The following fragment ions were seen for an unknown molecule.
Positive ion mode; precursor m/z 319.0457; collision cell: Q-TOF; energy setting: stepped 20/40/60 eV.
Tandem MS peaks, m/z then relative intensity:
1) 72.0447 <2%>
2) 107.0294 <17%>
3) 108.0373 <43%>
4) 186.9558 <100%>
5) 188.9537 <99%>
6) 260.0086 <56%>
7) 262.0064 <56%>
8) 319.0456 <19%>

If [M+H]+ is correct, the neutral compound is 319.0457 - 1.0073 = 318.0384 Da.
Allowing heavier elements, C12H16BrFN2O2 fits at +1.6 ppm (RDBE 5).
My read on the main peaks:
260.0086 C10H12BrFNO+, loss of C2H5NO
186.9558 C7H5BrF+, loss of C5H12N2O2
108.0373 C7H5F+, loss of C5H12BrN2O2
107.0294 C7H4F+, loss of C5H13BrN2O2
Rough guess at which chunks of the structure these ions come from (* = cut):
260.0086 *CN(CCO)Cc1cc(Br)ccc1F
186.9558 *Cc1cc(Br)ccc1F
108.0373 *Cc1cc(*)ccc1F
107.0294 *Cc1cc(*)ccc1F
Assigned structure CNC(=O)CN(CCO)Cc1cc(Br)ccc1F; molecular formula C12H16BrFN2O2.
